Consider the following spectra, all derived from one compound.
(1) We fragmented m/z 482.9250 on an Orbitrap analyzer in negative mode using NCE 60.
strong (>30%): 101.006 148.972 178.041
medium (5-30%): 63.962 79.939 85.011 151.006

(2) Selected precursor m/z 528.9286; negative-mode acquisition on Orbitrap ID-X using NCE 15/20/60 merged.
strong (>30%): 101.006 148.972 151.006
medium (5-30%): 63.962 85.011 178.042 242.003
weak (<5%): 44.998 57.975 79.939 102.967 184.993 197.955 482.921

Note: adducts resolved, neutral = 483.9323 from 482.9250 as [M-H]-; 483.9304 from 528.9286 as [M+HCOO]-.
Formula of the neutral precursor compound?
C18H14BrClN2O3S2
Fragment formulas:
from the [M+HCOO]- precursor, 482.921 C18H13BrClN2O3S2-, 151.006 C7H4ClN2-, 101.006 C4H5OS-, 85.011 C4H5S-, 63.962 O2S-
Give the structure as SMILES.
c1cc(Cl)ccc1N1C(=NC(=O)c2ccc(Br)cc2)SC2CS(=O)(=O)CC21
